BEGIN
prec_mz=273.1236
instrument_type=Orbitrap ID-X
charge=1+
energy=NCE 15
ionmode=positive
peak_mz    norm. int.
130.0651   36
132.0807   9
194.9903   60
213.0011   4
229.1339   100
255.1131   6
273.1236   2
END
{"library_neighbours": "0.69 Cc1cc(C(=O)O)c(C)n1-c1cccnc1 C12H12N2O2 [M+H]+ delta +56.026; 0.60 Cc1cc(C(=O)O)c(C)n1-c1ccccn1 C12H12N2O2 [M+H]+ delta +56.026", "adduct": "[M+H]+", "formula": "C15H16N2O3", "precursor_ion": "C15H17N2O3+", "fragments": "255.1131 C15H15N2O2+, 229.1339 C14H17N2O+, 132.0807 C9H10N+, 130.0651 C9H8N+", "diagnostic_ions": "130.0651 = indolylmethyl (quinolinium)", "smiles": "O=C(O)c1cn(CC(=O)N2CCCC2)c2ccccc12"}
